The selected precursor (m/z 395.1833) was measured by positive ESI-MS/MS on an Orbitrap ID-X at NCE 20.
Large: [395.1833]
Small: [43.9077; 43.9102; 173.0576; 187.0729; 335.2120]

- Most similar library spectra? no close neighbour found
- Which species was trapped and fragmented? [M+Na]+
- Neutral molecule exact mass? 372.1937
- Formula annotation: C22H28O5
- Chemotaxonomic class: Phenylpropanes
- Propose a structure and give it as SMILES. C=CCc1ccc(OC(C)Cc2cc(OC)c(OC)c(OC)c2)c(OC)c1
